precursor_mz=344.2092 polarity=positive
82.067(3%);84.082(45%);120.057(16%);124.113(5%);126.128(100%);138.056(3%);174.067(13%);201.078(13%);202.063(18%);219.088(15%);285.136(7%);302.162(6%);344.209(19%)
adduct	[M+H]+
formula	C18H25N5O2
diagnostic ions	84.082 = tetrahydropyridinium (piperidine type)
groups	amide; tertiary amine; pyridine; piperidine
smiles	CC(C)N1CCC(NC(=O)CCc2nc(-c3ccncc3)no2)CC1
instrument	Bruker timsTOF Pro 2
collision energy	40 eV
ccs	181.0
